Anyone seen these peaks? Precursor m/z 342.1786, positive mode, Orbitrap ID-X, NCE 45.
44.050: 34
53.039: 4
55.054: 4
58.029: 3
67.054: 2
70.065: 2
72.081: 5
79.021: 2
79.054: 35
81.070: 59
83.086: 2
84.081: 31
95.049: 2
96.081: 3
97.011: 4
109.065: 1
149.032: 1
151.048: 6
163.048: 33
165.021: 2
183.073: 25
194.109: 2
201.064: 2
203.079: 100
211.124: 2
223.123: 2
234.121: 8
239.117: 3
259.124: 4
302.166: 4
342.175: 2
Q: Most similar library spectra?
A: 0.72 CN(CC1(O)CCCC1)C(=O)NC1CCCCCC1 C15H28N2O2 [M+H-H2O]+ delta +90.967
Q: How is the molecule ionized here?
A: [M+H]+
Q: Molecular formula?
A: C17H22F3N3O
Q: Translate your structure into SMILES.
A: C#CCCCCC(=O)N(C)CC1CCc2nc(C(F)(F)F)cn2C1
